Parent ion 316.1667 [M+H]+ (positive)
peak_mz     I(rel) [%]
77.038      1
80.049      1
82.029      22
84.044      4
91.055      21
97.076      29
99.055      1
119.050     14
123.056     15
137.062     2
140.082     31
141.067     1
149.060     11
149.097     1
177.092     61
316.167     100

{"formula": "C17H21N3O3", "fragments": "177.092 C11H13O2+, 149.060 C9H9O2+, 140.082 C6H10N3O+, 123.056 C6H7N2O+, 119.050 C8H7O+, 97.076 C5H9N2+, 91.055 C7H7+", "smiles": "Cc1c(C(=O)NC(C)c2ccc3c(c2)OCCCO3)cnn1C", "instrument": "Bruker timsTOF Pro 2", "collision_energy": "20/40/60 eV combined", "ccs": "181.1"}
